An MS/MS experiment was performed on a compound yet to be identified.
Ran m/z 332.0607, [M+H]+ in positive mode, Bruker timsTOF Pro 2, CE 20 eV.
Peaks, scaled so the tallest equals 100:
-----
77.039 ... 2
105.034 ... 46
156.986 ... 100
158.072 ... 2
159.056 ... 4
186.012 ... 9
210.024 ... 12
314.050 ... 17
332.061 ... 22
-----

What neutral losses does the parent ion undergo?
H2O (water) to 314.050
Formula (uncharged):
C16H11ClFN3O2
Best-matching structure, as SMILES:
c1cc(Cl)cc(C(=O)NCc2noc(-c3ccccc3)n2)c1F
